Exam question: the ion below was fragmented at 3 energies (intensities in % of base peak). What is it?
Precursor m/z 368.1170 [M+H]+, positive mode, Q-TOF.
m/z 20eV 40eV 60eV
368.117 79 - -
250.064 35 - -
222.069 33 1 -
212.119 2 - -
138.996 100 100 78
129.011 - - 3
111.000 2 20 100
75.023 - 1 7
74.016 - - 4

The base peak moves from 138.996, C7H4ClO+, at the lowest energy to 111.000, C6H4Cl+, at the highest.
{"formula": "C20H18ClN3O2", "smiles": "N#Cc1ccc(NC(=O)C2CCN(C(=O)c3ccc(Cl)cc3)CC2)cc1"}
